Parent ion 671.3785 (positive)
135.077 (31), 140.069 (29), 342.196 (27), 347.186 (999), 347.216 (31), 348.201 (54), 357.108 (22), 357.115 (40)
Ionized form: [2M+Na]+
Suggest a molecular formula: C19H24N4O
Precursor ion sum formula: C38H48N8NaO2+
Predicted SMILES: CN1CCN(C(=O)c2cccc3c2CCC3)CC1c1nccn1C
Instrument: Bruker timsTOF Pro 2
Energy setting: 60 eV
CCS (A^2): 255.6
